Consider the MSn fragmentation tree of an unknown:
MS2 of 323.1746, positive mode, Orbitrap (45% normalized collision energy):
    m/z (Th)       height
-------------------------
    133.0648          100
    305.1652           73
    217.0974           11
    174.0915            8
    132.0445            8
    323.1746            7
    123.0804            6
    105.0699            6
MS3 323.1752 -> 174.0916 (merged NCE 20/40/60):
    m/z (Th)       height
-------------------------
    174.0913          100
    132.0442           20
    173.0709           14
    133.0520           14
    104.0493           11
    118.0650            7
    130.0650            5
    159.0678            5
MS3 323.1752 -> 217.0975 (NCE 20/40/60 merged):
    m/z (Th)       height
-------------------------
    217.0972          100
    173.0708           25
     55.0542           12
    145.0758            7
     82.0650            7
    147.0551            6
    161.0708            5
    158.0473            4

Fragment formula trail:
C20H23N2O2+ -(C9H11NO)-> C11H12NO+
C20H23N2O2+ -(C8H10)-> C12H13N2O2+
Adduct	[M+H]+
Formula	C20H22N2O2
Name	3,5-dimethyl-N-[3-(2-oxopiperidin-1-yl)phenyl]benzamide
Smiles	c1(N2CCCCC2=O)cccc(NC(=O)c2cc(C)cc(C)c2)c1
